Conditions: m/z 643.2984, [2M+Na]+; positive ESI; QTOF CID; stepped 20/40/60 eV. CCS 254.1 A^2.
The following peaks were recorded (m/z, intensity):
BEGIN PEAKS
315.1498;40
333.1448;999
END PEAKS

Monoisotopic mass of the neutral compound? 310.1542. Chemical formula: C16H18N6O.
